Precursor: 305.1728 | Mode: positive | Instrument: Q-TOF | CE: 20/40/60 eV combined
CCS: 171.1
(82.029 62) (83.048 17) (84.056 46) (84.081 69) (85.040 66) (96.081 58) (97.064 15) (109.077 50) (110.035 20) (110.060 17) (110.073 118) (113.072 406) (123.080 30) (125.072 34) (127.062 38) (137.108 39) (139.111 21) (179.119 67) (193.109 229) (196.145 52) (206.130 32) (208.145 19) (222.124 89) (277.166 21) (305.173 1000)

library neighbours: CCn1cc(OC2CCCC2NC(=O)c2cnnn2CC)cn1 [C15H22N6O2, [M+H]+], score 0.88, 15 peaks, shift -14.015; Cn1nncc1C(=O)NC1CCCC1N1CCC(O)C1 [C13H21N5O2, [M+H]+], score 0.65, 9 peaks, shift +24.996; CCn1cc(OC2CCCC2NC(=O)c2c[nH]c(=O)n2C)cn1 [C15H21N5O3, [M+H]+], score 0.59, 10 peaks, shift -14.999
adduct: [M+H]+
candidate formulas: C19H25FS (-1.9 ppm), C14H20N6O2 (+2.5 ppm), C18H24O4 (-6.4 ppm), C15H29O2PS (+9.7 ppm); 23 CHNOPSFCl formulas within 10 ppm
formula: C14H20N6O2
precursor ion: C14H21N6O2+
smiles: CCn1cc(OC2CCCC2NC(=O)c2cnnn2C)cn1
name: N-[(1S,2R)-2-[(1-ethyl-1H-pyrazol-4-yl)oxy]cyclopentyl]-1-methyl-1H-1,2,3-triazole-5-carboxamide
